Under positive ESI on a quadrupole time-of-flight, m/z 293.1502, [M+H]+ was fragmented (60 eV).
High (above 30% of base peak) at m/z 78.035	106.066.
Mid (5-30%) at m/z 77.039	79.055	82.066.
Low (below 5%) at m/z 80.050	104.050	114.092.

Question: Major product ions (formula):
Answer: 114.092 C6H12NO+; 106.066 C7H8N+; 82.066 C5H8N+; 80.050 C5H6N+; 79.055 C6H7+; 78.035 C5H4N+; 77.039 C6H5+
Question: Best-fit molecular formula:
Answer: C15H20N2O4
Question: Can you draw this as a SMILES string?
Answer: CCc1cccnc1C(=O)N1CCCC1(COC)C(=O)O
